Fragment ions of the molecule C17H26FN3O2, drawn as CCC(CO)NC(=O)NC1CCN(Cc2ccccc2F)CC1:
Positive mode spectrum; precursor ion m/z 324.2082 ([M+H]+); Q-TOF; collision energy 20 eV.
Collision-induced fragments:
weak [below 5%]: m/z 109.0459 [C7H6F+]
medium [5-30%]: m/z 192.1191 [C12H15FN+] 209.1455 [C12H18FN2+]
strong [above 30% of base peak]: m/z 235.1246 [C13H16FN2O+] 324.2087 [C17H27FN3O2+]
